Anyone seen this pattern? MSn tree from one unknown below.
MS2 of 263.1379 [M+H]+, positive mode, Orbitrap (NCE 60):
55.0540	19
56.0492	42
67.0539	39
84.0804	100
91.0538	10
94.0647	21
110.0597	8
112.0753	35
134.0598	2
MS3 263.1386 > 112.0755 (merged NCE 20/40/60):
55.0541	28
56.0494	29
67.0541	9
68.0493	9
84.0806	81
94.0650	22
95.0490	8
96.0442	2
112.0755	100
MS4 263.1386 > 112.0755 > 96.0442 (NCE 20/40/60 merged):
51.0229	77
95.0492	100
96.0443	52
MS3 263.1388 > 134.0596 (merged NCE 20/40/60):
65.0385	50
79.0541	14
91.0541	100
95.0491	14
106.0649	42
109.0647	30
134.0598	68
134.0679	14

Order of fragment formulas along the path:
C14H19N2O3+ -(C8H9NO2)-> C6H10NO+ -(CH4)-> C5H6NO+
C14H19N2O3+ -(C6H11NO2)-> C8H8NO+
formula	C14H18N2O3
smiles	Cc1cccc(NC(=O)N2CCC(C(=O)O)CC2)c1
name	1-[(3-methylphenyl)carbamoyl]piperidine-4-carboxylic acid
